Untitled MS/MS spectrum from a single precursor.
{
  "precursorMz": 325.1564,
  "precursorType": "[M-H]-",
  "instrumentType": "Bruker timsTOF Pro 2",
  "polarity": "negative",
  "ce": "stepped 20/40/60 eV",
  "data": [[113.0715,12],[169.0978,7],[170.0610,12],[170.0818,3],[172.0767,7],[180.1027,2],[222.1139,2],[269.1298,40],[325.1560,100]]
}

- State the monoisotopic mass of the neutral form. 326.1630
- Deduce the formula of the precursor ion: C19H21N2O3-
- Exercise: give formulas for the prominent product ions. 269.1298 C16H17N2O2-; 172.0767 C11H10NO-; 170.0610 C11H8NO-; 169.0978 C8H13N2O2-; 113.0715 C5H9N2O-
- Peak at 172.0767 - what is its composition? C11H10NO-
- Which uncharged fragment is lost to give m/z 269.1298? C3H4O
- Elemental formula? C19H22N2O3
- Degree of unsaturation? 10
- What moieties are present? amide, benzene ring, pyrrolidine, furan
- Canonical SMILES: CCC(=O)N1CCC(C(=O)NC(c2ccccc2)c2ccco2)C1
